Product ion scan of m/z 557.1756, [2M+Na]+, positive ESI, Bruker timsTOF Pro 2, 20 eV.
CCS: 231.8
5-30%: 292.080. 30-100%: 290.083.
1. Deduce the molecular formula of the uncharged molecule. C13H17NO3S
2. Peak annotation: 290.083 C13H17NNaO3S+
